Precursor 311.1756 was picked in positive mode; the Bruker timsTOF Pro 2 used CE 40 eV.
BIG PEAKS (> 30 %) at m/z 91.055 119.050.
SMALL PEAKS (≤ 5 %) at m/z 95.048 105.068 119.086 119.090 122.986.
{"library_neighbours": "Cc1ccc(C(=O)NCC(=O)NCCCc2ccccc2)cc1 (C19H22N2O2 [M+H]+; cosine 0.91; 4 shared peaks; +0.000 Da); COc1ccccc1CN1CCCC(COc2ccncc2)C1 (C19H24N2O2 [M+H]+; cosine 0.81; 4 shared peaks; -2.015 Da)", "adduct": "[M+H]+", "neutral_mass": "310.1681", "formula": "C19H22N2O2", "fragments": "119.050 C8H7O+, 91.055 C7H7+", "smiles": "CCC(NC(=O)CNC(=O)c1ccccc1C)c1ccccc1"}
